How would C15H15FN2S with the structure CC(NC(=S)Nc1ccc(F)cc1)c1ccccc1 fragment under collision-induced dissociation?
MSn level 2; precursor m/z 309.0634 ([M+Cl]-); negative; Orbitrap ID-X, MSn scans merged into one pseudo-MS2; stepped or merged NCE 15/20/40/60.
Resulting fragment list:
strong (>30%): 110.041 273.086
medium (5-30%): 162.038
weak (<5%): 90.035 147.015 309.063
